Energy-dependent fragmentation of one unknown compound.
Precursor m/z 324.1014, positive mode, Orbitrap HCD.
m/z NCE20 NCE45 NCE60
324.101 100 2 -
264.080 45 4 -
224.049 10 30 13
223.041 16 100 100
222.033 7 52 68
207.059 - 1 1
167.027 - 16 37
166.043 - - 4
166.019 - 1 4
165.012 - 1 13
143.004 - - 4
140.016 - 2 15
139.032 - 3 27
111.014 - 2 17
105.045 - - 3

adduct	[M+H]+
fragments	264.080 C12H14N3O2S+, 224.049 C9H10N3O2S+, 222.033 C9H8N3O2S+
formula	C14H17N3O4S
smiles	CCC(Sc1ccnc2c1c(=O)n(C)c(=O)n2C)C(=O)OC
